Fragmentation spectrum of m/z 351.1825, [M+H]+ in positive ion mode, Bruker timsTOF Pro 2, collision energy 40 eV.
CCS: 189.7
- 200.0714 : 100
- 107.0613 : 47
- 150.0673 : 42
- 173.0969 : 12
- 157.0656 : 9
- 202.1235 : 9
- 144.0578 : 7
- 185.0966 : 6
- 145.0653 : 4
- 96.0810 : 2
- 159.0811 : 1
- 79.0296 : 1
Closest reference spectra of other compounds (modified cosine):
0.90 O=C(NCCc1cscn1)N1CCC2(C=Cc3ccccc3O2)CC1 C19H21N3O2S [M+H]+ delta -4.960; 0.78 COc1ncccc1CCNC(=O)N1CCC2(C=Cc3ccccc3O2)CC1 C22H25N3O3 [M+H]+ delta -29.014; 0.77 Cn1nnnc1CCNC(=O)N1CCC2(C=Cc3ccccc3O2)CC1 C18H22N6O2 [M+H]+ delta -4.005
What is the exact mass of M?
350.1743
Which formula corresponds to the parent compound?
C20H22N4O2
Structure, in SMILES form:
O=C(NCCc1cnccn1)N1CCC2(C=Cc3ccccc3O2)CC1
Compound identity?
N-[2-(pyrazin-2-yl)ethyl]spiro[chromene-2,4'-piperidine]-1'-carboxamide
